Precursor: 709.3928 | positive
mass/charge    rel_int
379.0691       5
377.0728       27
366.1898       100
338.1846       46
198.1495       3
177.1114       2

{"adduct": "[2M+Na]+", "formula": "C18H25N5O2", "smiles": "O=C(CCCn1nnc(-c2ccccc2)n1)N1CCCC(CO)CC1", "instrument": "Bruker timsTOF Pro 2", "collision_energy": "40 eV", "ccs": "257.4"}
